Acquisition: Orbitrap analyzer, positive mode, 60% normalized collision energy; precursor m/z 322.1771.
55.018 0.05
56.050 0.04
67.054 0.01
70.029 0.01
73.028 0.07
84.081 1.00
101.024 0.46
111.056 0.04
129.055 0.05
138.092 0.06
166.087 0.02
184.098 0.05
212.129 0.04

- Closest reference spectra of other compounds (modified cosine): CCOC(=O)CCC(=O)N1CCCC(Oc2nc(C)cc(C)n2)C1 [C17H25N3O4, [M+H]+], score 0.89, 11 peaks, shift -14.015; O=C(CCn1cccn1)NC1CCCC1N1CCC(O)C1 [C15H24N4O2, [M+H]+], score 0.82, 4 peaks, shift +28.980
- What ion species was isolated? [M+H]+
- Composition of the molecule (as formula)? C16H23N3O4
- Report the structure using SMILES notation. CCOC(=O)CCC(=O)N1CCCC(Oc2ccnc(C)n2)C1
